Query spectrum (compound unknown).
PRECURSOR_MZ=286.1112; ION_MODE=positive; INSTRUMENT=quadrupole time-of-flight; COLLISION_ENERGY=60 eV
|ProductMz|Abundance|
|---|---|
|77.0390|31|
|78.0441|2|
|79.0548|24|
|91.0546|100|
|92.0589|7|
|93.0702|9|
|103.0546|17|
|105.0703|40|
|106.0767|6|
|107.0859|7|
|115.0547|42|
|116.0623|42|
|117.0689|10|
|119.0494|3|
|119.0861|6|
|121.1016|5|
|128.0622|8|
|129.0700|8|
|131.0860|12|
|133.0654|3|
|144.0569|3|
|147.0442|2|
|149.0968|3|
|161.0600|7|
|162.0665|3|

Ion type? [M+H]+. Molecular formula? C13H19NO4S. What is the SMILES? Cc1cc(C)c(S(=O)(=O)N(C)C)c(C)c1CC(=O)O.
